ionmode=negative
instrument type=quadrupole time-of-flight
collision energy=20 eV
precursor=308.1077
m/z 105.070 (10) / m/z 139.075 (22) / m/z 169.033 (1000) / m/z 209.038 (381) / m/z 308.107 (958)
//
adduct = [M-H]-
formula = C14H19N3O3S
smiles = CCc1ccc(S(=O)(=O)Nc2noc(C(C)(C)C)n2)cc1
